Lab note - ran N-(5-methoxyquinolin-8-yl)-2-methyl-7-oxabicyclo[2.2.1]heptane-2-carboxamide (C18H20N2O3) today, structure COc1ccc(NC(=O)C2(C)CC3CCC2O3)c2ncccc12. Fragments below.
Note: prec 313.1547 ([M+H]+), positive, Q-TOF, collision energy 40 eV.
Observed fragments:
Peak m/z | I(rel) (%) | Annotation
67.055 | 26 | C5H7+
77.039 | 29 | C6H5+
83.086 | 20 | C6H11+
91.055 | 32 | C7H7+
93.071 | 87 | C7H9+
111.081 | 100 | C7H11O+
159.056 | 13 | C9H7N2O+
160.064 | 19 | C9H8N2O+
175.087 | 38 | C10H11N2O+
185.072 | 21 | C11H9N2O+
197.071 | 28 | C12H9N2O+
212.095 | 26 | C13H12N2O+
237.103 | 13 | C15H13N2O+
251.119 | 13 | C16H15N2O+
267.149 | 25 | C17H19N2O+
295.145 | 51 | C18H19N2O2+
Ion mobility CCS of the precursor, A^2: 175.4
